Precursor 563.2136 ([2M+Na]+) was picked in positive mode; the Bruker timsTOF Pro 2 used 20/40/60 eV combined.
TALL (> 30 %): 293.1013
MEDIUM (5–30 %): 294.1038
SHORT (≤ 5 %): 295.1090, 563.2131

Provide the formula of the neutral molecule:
C14H14N4O2
